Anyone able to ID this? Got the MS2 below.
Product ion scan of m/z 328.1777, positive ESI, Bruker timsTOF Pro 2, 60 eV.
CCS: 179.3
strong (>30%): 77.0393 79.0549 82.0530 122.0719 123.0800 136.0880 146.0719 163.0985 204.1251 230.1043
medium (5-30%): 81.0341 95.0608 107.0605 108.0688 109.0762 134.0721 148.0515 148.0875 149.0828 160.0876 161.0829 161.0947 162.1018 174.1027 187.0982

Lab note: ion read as [M+H]+, so M = 328.1777 - 1.0073 = 327.1704 Da.
Against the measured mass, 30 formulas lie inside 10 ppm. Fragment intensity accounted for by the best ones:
C14H22FN5O3 -0.7 ppm, 91%
C17H21N5O2 +2.7 ppm, 98%
C12H22ClN9 +5.4 ppm, 87%
C14H25N5O2S -7.6 ppm, 90%
Best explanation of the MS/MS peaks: C17H21N5O2 (+2.7 ppm, RDBE 10).
Reading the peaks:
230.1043 C11H12N5O+, loss of C6H10O
204.1251 C10H14N5+, loss of C7H8O2
122.0719 C6H8N3+, loss of C11H14N2O2
82.0530 C4H6N2+, loss of C13H16N3O2
79.0549 C6H7+, loss of C11H15N5O2
Fragments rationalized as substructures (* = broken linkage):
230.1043 *C(=O)Nc1cc(C)nn1-c1cc(C)nc(C)n1
204.1251 *Nc1cc(C)nn1-c1cc(C)nc(C)n1
82.0530 *c1cc(C)nn1*
Final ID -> Cc1cc(-n2nc(C)cc2NC(=O)C2CC3CCC2O3)nc(C)n1 | C17H21N5O2
